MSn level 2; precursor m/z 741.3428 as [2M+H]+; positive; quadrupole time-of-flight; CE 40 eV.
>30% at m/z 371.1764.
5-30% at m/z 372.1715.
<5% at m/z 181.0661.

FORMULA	C24H22N2O2
FRAGMENTS	371.1764 C24H23N2O2+; 181.0661 C13H9O+
NAME	N-[3-methyl-4-(2-oxopyrrolidin-1-yl)phenyl]-[1,1'-biphenyl]-2-carboxamide
SMILES	Cc1cc(NC(=O)c2ccccc2-c2ccccc2)ccc1N1CCCC1=O
